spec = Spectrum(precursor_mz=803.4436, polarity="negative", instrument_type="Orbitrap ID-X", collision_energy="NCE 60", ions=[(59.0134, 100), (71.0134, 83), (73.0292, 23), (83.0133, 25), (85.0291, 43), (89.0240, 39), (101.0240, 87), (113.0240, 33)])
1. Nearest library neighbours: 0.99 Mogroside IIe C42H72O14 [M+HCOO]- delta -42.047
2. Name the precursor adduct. [M+HCOO]-
3. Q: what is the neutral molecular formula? C39H66O14
4. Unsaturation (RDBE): 7
5. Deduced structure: CC(C)CCC1(O)OC2C(O)C3C4CCC5CC(OC6OC(CO)C(O)C(O)C6OC6OC(CO)C(O)C(O)C6O)CCC5(C)C4CCC3(C)C2C1C
6. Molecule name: Anemarrhenasaponin I
